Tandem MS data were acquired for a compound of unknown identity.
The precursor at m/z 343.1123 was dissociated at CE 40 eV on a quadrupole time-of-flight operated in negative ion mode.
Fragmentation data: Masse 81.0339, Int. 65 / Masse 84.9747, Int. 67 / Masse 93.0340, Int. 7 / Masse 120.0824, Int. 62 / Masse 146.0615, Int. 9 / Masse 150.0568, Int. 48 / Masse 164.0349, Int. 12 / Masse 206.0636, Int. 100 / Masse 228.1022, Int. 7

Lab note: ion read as [M-H]-, so M = 343.1123 + 1.0073 = 344.1196 Da.
Only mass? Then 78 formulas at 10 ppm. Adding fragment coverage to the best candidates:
C18H20N2O3S +0.3 ppm, 100%
C11H20N8OS2 -1.7 ppm, 100%
C13H21ClN6OS +2.8 ppm, 100%
Fragment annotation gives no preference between C18H20N2O3S and C11H20N8OS2; C18H20N2O3S is the formula (+0.3 ppm, RDBE 10).
MS2 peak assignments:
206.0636 C11H12NOS-, loss of C7H7NO2
150.0568 C8H8NO2-, loss of C10H11NOS
120.0824 C8H10N-, loss of C10H9NO3S
84.9747 C3HOS-, loss of C15H18N2O2
81.0339 C5H5O-, loss of C13H14N2O2S
Candidate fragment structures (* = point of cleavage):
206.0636 *SCC(*)C(=O)Nc1cccc(C)c1C
120.0824 *Nc1cccc(C)c1C
81.0339 *c1occc1C
Formula C18H20N2O3S - structure c1(C(=O)N2CSCC2C(=O)Nc2cccc(C)c2C)occc1C.
